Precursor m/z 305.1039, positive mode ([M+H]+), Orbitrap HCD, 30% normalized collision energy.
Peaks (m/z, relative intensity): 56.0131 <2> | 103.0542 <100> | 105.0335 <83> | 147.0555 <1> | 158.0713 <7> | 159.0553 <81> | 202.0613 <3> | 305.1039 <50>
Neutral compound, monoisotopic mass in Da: 304.0960. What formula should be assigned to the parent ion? C17H13N4O2+. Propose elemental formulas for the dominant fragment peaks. 159.0553 C9H7N2O+. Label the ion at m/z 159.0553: C9H7N2O+. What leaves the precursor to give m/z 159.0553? C8H6N2O. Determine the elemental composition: C17H12N4O2. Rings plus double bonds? 14. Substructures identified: benzene ring; pyrimidine. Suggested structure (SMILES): O=c1c2ccccc2ncn1Cc1nnc(-c2ccccc2)o1. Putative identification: 3-[(5-phenyl-1,3,4-oxadiazol-2-yl)methyl]quinazolin-4(3H)-one.
